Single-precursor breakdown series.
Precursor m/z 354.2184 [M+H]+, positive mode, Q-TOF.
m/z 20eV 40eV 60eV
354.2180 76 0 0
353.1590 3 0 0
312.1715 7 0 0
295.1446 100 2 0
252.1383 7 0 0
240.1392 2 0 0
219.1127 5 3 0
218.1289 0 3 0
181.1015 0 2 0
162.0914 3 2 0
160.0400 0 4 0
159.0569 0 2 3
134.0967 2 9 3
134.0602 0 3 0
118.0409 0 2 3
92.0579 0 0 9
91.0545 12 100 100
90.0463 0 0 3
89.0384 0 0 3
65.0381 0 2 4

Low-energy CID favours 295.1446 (C18H19N2O2+), whereas high-energy CID favours 91.0545 (C7H7+).
FRAGMENTS	295.1446 C18H19N2O2+; 91.0545 C7H7+
FORMULA	C21H27N3O2
SMILES	CCN(Cc1ccccc1)C(=O)c1ccc(CNC(=O)NC(C)C)cc1
NAME	N-benzyl-N-ethyl-4-({[(propan-2-yl)carbamoyl]amino}methyl)benzamide
